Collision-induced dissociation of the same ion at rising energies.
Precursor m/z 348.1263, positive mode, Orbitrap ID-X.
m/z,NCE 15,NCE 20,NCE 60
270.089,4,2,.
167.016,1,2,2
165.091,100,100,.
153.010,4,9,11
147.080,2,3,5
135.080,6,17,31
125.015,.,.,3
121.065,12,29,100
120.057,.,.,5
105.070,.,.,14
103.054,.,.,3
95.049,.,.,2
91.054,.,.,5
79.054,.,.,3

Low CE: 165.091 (C10H13O2+) most intense. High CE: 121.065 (C8H9O+) most intense.
Identify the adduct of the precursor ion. [M+H]+. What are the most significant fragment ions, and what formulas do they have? 165.091 C10H13O2+; 135.080 C9H11O+; 121.065 C8H9O+; 105.070 C8H9+. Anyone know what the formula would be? C18H21NO4S. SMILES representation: COc1ccc(C(CCO)NC(=O)c2cc3c(s2)CCOC3)cc1.
